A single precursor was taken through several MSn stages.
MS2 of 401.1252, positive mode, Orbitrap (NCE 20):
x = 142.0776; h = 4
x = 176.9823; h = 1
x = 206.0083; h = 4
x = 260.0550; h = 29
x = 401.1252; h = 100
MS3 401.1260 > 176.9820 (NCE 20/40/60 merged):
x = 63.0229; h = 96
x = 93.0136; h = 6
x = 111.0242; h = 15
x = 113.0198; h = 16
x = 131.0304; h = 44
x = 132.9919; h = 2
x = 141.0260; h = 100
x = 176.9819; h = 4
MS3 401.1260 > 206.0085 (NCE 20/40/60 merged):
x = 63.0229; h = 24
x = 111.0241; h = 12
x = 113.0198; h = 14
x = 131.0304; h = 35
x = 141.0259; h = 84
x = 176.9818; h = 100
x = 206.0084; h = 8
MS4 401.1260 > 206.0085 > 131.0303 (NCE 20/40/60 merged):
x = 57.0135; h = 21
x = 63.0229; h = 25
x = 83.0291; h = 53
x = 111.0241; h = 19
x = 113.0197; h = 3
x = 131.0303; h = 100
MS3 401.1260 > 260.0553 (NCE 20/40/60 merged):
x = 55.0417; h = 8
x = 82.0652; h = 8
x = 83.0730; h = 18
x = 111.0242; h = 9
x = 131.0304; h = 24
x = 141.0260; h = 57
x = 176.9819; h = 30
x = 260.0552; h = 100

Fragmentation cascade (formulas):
C17H20F3N4O2S+ -(C11H17FN4)-> C6H3F2O2S+
C17H20F3N4O2S+ -(C10H14FN3)-> C7H6F2NO2S+
C17H20F3N4O2S+ -(C6H8FN3)-> C11H12F2NO2S+
Precursor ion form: [M+H]+. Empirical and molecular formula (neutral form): C17H19F3N4O2S. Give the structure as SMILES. Cc1ncnc(N(C)C2CCCN(S(=O)(=O)c3cc(F)cc(F)c3)C2)c1F.
